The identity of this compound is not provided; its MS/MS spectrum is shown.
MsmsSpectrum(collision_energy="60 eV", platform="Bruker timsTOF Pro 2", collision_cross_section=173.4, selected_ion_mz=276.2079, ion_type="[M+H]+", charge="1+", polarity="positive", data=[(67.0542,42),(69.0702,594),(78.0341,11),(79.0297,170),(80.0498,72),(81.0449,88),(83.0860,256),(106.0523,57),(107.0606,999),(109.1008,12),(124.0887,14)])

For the [M+H]+ case the neutral comes to 276.2079 - 1.0073 = 275.2006 Da.
Against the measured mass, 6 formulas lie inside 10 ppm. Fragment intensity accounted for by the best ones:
C14H30NO2P -2.9 ppm, 96%
C16H25N3O +3.1 ppm, 100%
C15H30ClNO -3.5 ppm, 87%
Fragment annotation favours C16H25N3O, with a +3.1 ppm error and RDBE of 6.
Reading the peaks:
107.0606 C6H7N2+, loss of C10H19NO
83.0860 C6H11+, loss of C10H15N3O
81.0449 C4H5N2+, loss of C12H21NO
79.0297 C4H3N2+, loss of C12H23NO
69.0702 C5H9+, loss of C11H17N3O
Matched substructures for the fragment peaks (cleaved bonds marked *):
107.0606 *C(C)c1cnccn1
83.0860 *C(C)CC(*)(C)C
81.0449 *c1cnccn1
79.0297 *c1cnccn1
These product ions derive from CC1CC(C(=O)NC(C)c2cnccn2)CC(C)(C)C1, molecular formula C16H25N3O.
Note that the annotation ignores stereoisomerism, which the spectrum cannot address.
